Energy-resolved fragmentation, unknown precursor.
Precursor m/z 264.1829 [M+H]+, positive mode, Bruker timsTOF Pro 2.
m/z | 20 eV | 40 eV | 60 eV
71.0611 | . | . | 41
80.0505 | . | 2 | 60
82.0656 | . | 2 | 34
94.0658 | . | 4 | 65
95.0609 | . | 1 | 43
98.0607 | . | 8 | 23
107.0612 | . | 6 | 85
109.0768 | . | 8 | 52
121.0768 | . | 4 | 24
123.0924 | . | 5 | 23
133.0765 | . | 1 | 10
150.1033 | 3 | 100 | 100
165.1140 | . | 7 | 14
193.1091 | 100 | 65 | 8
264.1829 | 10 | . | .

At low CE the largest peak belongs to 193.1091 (C9H13N4O+); by high CE, 150.1033 (C8H12N3+) is largest.
1. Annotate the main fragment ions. 193.1091 C9H13N4O+, 165.1140 C8H13N4+, 150.1033 C8H12N3+, 133.0765 C8H9N2+, 121.0768 C7H9N2+, 109.0768 C6H9N2+, 107.0612 C6H7N2+, 98.0607 C5H8NO+
2. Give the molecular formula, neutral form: C13H21N5O
3. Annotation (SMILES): Cc1cc(CNC(=O)N2CCCC2)nc(N(C)C)n1
